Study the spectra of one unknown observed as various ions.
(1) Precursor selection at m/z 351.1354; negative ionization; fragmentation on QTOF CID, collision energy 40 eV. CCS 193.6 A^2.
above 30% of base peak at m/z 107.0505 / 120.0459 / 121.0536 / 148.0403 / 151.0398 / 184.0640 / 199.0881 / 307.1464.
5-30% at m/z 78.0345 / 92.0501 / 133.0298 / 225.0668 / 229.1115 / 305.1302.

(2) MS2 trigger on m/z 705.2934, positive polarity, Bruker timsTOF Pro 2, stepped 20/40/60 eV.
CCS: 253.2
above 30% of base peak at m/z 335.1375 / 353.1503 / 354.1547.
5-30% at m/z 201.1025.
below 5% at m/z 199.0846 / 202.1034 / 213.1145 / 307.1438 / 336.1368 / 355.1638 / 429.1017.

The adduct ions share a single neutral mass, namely 352.1427 from 351.1354 as [M-H]-; 352.1431 from 705.2934 as [2M+H]+.
- Top-ranked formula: C20H20N2O4
- Fragment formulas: from the [M-H]- precursor, 199.0881 C12H11N2O-; 151.0398 C8H7O3-; 121.0536 C7H7NO-; 120.0459 C7H6NO-; 107.0505 C7H7O-
- Structure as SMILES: Cc1cc(NC(=O)C2CC=CCC2C(=O)O)ccc1Oc1cccnc1
